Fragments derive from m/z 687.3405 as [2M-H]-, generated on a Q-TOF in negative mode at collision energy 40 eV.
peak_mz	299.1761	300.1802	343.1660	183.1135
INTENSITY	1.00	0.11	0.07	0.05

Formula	C19H24N2O4
Smiles	C(C(=O)NC1CC(C(=O)O)c2ccccc21)N1CCCCCCC1=O
